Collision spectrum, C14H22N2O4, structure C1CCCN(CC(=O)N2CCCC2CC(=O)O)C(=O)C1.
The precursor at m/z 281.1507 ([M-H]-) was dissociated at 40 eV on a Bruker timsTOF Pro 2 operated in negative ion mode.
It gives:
- 141.103 [100.0%]
- 128.072 [36.5%]
- 169.099 [26.7%]
- 73.041 [21.2%]
- 237.160 [19.1%]
- 126.092 [10.3%]
- 151.086 [8.4%]
- 99.019 [3.1%]
- 95.050 [2.1%]
